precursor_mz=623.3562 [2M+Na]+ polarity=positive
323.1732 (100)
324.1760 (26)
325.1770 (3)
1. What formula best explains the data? C18H24N2O2
2. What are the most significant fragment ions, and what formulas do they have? 323.1732 C18H24N2NaO2+
3. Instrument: Bruker timsTOF Pro 2
4. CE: 40 eV
5. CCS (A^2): 253.9
